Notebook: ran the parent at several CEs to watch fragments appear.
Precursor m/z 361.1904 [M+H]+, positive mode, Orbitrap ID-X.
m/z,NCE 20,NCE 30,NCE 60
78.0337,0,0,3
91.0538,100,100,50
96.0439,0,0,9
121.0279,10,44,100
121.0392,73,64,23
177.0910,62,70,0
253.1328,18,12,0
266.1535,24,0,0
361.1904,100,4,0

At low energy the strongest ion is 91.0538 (C7H7+), but at high energy 121.0279 (C7H5O2+) outgrows it.
fragments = 266.1535 C18H20NO+; 253.1328 C16H17N2O+; 177.0910 C11H13O2+; 121.0392 C6H5N2O+; 121.0279 C7H5O2+; 91.0538 C7H7+
formula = C23H24N2O2
smiles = CC(C)COc1ccc(C(=O)N(Cc2ccccc2)c2ccccn2)cc1
